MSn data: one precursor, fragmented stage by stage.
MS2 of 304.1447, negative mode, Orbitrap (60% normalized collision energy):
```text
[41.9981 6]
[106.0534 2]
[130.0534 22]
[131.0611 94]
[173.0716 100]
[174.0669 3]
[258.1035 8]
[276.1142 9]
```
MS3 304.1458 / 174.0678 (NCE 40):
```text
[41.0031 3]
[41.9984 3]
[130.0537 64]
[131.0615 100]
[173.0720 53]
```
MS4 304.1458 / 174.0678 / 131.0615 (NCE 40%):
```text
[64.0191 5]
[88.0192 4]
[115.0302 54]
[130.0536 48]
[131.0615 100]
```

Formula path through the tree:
C19H18N3O-, minus C10H10 gives C9H8N3O-, minus CHNO gives C8H7N2-
How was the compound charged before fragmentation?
[M-H]-
Candidate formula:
C19H19N3O
Top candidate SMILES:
Cc1nc2c(C(=O)NC3(c4ccccc4)CCC3)cccc2[nH]1
